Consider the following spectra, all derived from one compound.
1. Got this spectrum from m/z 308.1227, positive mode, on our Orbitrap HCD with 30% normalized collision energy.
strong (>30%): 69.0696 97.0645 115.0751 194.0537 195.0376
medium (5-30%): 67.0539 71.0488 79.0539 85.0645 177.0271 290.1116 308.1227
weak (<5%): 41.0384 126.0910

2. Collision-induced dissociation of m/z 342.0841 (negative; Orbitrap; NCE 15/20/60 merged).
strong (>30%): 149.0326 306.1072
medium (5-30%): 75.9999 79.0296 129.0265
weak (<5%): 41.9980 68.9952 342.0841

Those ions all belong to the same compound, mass 307.1154 from 308.1227 as [M+H]+; 307.1147 from 342.0841 as [M+Cl]-.
{"formula": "C12H16F3N3O3", "fragments": "from the [M+Cl]- precursor, 306.1072 C12H15F3N3O3-, 149.0326 C5H4F3N2-, 129.0265 C5H3F2N2-, 79.0296 C4H3N2-, 68.9952 CF3-", "smiles": "C(O)CC1(NC(=O)c2n[nH]c(C(F)(F)F)c2C)CCOC1"}
